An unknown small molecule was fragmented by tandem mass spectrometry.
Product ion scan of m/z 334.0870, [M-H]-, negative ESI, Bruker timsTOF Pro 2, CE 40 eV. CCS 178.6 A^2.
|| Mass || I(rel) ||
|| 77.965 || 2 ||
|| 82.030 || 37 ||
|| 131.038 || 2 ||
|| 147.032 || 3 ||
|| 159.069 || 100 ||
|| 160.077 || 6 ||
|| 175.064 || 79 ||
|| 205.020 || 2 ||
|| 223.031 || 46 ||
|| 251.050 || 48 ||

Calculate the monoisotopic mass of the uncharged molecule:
335.0940
Parent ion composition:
C15H16N3O4S-
Annotate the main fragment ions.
251.050 C11H11N2O3S-; 160.077 C10H10NO-; 159.069 C10H9NO-; 82.030 C4H4NO-
Q: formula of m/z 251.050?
C11H11N2O3S-
Neutral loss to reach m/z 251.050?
C4H5NO
What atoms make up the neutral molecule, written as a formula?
C15H17N3O4S
IHD?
9
Substructure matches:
lactam, sulfonamide, benzene ring
Annotated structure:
Cc1cnc(CNS(=O)(=O)c2ccc3c(c2)CCCC(=O)N3)o1
